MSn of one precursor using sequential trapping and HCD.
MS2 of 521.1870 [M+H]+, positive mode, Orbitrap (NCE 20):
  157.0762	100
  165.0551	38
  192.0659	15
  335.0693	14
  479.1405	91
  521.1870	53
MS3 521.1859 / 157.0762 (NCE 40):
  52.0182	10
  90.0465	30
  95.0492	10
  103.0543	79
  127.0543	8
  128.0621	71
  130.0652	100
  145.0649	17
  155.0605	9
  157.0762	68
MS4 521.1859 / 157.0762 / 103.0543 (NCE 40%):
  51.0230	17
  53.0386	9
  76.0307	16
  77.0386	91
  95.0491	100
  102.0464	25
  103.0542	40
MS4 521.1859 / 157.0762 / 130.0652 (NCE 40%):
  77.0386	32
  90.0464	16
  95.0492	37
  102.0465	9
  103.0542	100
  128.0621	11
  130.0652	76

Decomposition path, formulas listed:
C27H29N4O5S+, minus C17H20N2O5S gives C10H9N2+, minus C2H2N2 gives C8H7+
C27H29N4O5S+, minus C17H20N2O5S gives C10H9N2+, minus CHN gives C9H8N+
FORMULA	C27H28N4O5S
SMILES	CC(C)OC(=O)COc1cccc(CN(Cc2ccc(-n3cccn3)cc2)S(=O)(=O)c2cccnc2)c1
NAME	Taprenepag isopropyl
